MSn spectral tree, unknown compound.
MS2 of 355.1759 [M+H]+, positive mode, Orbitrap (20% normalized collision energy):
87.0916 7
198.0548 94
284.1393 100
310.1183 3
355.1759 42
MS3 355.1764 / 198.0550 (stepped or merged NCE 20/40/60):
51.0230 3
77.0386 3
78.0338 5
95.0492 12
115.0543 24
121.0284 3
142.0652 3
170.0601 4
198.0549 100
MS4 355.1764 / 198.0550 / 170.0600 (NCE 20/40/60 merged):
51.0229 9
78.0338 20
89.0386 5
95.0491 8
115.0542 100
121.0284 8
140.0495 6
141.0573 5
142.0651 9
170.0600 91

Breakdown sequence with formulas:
C19H23N4O3+, minus C7H15N3O gives C12H8NO2+, minus CO gives C11H8NO+
Formula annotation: C19H22N4O3
Which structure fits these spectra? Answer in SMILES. CCNC(=O)N1CCN(C(=O)c2cnccc2Oc2ccccc2)CC1
